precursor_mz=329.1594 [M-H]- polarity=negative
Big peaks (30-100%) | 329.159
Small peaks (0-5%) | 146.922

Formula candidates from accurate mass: C15H21F3N4O (-0.2 ppm), C17H27FO3S (+0.6 ppm), C10H27FN6OS2 (-1.5 ppm), C12H28ClFN4OS (+3.1 ppm), C11H23N8O2P (-4.5 ppm); 22 CHNOPSFCl formulas within 5 ppm. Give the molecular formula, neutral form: C15H21F3N4O. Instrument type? Orbitrap ID-X. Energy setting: NCE 20.
